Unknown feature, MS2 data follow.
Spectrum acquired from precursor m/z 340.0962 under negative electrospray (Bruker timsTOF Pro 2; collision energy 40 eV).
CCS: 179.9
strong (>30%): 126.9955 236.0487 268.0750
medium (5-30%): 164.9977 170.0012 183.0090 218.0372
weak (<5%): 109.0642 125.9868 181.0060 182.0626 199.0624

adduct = [M-H]-
neutral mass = 341.1030
formula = C16H20ClNO5
smiles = CCOc1cc(Cl)ccc1C(=O)N1CCC(COC)(C(=O)O)C1
